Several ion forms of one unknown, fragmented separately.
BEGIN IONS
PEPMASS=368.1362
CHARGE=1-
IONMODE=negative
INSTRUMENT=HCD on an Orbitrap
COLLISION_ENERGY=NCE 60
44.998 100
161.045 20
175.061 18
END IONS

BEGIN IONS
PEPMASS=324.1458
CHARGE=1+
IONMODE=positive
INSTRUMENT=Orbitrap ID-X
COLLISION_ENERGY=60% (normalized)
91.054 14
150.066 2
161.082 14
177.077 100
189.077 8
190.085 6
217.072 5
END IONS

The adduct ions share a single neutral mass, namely 323.1380 from 368.1362 as [M+HCOO]-, 323.1385 from 324.1458 as [M+H]+.
Assigned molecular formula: C17H17N5O2. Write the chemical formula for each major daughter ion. from the [M+H]+ precursor, 190.085 C9H10N4O+; 189.077 C9H9N4O+; 177.077 C8H9N4O+; 161.082 C8H9N4+; 91.054 C7H7+. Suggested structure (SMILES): O=C(Cn1cnc2nc3n(c2c1=O)CCC3)NCc1ccccc1.
